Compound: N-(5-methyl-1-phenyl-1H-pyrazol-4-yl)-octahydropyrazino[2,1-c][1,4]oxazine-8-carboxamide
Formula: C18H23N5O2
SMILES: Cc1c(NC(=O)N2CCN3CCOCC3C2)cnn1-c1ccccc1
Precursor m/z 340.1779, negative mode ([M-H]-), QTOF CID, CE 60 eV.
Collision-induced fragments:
* 102.0353 (100)
* 122.0366 (33) C5H4N3O-
* 143.0613 (27) C9H7N2-
* 171.0565 (27) C10H7N2O-
* 116.0497 (26)
* 198.0678 (17) C11H8N3O-
* 157.0406 (12)
* 144.0444 (10)
* 141.0470 (9) C9H5N2-
* 155.0612 (7) C10H7N2-
* 92.0519 (6) C6H6N-
* 197.0603 (5)
